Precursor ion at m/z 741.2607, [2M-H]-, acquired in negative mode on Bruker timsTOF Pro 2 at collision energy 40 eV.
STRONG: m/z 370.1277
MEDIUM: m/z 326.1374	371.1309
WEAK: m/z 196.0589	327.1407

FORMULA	C18H20F3NO4
PRECURSOR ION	C36H39F6N2O8-
SMILES	O=C(O)C1CN(C(=O)C2(C(F)(F)F)CCOCC2)CC1c1ccccc1
NAME	rac-(3R,4S)-4-phenyl-1-[4-(trifluoromethyl)oxane-4-carbonyl]pyrrolidine-3-carboxylic acid
